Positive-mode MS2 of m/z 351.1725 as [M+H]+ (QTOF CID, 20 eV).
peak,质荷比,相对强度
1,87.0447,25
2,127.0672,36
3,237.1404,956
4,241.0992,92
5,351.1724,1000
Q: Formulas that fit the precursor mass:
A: C9H25F2N6O4P (+2.6 ppm), C18H23FN2O4 (+3.0 ppm), C12H25F3N2O6 (-3.6 ppm); 54 CHNOPSFCl formulas within 10 ppm
Q: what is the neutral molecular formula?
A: C18H23FN2O4
Q: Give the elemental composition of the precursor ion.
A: C18H24FN2O4+
Q: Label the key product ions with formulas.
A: 241.0992 C11H14FN2O3+, 237.1404 C13H18FN2O+, 127.0672 C6H8FN2+
Q: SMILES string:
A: O=C(Nc1ccc(F)c(NC(=O)C2CCCCC2)c1)C1COCCO1
